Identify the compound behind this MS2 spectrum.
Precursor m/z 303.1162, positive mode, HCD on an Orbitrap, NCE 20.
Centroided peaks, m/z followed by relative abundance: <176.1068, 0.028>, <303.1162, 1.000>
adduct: [M+H]+
neutral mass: 302.1089
formula: C16H18N2O2S
rdbe: 9
smiles: O=C(NC(c1cccnc1)C1CCOCC1)c1ccsc1
